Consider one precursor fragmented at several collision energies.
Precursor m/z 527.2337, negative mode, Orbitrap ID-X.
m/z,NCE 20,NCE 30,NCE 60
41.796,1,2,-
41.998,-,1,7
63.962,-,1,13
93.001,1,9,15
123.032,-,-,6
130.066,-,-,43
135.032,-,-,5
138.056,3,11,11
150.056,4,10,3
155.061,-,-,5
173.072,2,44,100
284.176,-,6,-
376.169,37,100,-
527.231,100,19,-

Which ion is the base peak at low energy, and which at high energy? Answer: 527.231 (C27H35N4O5S-) and 173.072 (C10H9N2O-), respectively.
Adduct	[M-H]-
Fragments	376.169 C19H26N3O3S-, 173.072 C10H9N2O-, 138.056 C7H8NO2-, 130.066 C9H8N-, 93.001 C2H5O2S-, 63.962 O2S-
Formula	C27H36N4O5S
Smiles	CCS(=O)(=O)N1CCC(C(C)n2c(C)c(C(=O)NCc3c(OC)cc(C)[nH]c3=O)c3ccccc32)CC1
